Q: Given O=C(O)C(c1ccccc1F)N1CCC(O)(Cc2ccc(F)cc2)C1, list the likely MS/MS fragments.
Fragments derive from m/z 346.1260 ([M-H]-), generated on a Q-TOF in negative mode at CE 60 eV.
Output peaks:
Peak m/z | relative abundance
155.070 | 3
154.065 | 2
118.029 | 4
116.051 | 21
115.057 | 4
115.044 | 3
109.045 | 100
107.051 | 2
107.048 | 3
95.030 | 46
89.039 | 2
82.029 | 8
75.025 | 31
